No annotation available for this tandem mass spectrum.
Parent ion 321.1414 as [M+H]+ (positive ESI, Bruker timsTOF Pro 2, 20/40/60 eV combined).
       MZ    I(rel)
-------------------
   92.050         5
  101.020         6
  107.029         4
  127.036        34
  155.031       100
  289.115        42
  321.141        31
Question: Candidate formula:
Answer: C17H18F2N2O2
Question: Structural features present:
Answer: amide; methoxy; benzene ring; pyridine; aryl fluoride
Question: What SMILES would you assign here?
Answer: COCCN(Cc1ccccn1)C(=O)c1cc(F)c(C)cc1F
